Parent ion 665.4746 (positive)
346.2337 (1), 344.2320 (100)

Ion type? [2M+Na]+
Anyone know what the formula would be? C18H31N3O2
Precursor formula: C36H62N6NaO4+
Note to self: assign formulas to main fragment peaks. 344.2320 C18H31N3NaO2+
Ring/double-bond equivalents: 5
Instrument: Bruker timsTOF Pro 2
Which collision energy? 20 eV
Collision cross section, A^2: 272.9
